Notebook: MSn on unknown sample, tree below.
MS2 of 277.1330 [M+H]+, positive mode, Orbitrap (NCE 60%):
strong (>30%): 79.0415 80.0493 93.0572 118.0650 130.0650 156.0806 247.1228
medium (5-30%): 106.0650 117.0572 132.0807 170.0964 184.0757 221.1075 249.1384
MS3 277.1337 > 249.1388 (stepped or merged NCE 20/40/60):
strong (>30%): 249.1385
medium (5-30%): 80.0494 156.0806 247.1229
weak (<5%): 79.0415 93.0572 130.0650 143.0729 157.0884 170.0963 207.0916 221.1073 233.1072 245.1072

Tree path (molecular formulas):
C18H17N2O+ -(CO)-> C17H17N2+
FORMULA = C18H16N2O
CLASS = Organoheterocyclic compounds > Pyridines and derivatives
SMILES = O=C1C(=Cc2ccncc2)CCCC1=Cc1ccncc1
NAME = SC66
